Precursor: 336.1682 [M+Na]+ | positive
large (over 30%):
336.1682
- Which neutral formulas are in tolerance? C18H23N3O2 (-0.2 ppm), C10H25ClFN7O (-1.1 ppm), C8H21F2N9O2 (+1.1 ppm), C11H23N9S (-2.3 ppm), C15H24FN3O3 (-3.8 ppm); 13 CHNOPSFCl formulas within 5 ppm
- What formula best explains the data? C18H23N3O2
- Composition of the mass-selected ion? C18H23N3NaO2+
- Instrument: Orbitrap ID-X
- Energy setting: NCE 20
